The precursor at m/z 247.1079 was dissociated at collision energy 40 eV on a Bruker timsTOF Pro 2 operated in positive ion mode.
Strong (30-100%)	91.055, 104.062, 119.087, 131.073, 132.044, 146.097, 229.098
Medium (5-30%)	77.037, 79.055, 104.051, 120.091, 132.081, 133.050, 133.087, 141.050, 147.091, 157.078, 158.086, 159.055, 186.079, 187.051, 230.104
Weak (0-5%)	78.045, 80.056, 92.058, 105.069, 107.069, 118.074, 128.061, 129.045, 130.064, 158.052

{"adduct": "[M+H]+", "neutral_mass": "246.1004", "formula": "C13H14N2O3", "smiles": "n1(-c2ccc(C(C)C)cc2)cc(O)c(C(=O)O)n1"}
